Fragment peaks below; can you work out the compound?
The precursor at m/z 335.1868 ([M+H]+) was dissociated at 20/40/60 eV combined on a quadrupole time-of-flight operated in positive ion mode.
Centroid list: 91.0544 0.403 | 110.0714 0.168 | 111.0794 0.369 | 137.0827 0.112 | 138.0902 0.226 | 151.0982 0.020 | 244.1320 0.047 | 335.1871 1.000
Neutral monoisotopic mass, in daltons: 334.1794
Identify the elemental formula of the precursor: C20H23N4O+
Determine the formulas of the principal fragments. 244.1320 C13H16N4O+, 137.0827 C6H9N4+, 110.0714 C5H8N3+, 91.0544 C7H7+
Assign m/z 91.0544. C7H7+
Precursor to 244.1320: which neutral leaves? C7H7
Key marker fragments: 91.0544 = benzyl/tropylium
What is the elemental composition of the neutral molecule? C20H22N4O
Rings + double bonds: 12
What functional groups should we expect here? tertiary amine; benzene ring
SMILES: Cc1nnc2n1CCN(Cc1ccc(OCc3ccccc3)cc1)C2
